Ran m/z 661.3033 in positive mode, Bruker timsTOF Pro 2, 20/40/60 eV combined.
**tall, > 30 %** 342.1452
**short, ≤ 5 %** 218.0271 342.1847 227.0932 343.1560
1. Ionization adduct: [2M+Na]+
2. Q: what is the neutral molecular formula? C13H25N3O4S
3. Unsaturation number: 3
